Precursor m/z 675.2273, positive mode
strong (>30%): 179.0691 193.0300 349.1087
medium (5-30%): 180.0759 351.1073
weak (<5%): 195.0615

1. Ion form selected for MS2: [2M+Na]+
2. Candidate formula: C16H22O5S
3. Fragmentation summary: 349.1087 C16H22NaO5S+, 193.0300 C8H10NaO2S+, 180.0759 C8H13NaO3+, 179.0691 C8H12NaO3+
4. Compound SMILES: Cc1ccc(S(=O)(=O)C2(C(=O)OCCO)CCCC2)cc1C
5. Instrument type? Bruker timsTOF Pro 2
6. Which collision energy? 60 eV
7. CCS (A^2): 256.3
